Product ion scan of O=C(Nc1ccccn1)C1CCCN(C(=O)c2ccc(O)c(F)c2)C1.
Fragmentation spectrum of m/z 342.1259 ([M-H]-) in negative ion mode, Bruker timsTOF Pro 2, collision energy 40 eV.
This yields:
204.114  999
128.073  51
111.026  107
110.063  26
110.060  32
93.047  880
83.051  48
Collision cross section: 186.3
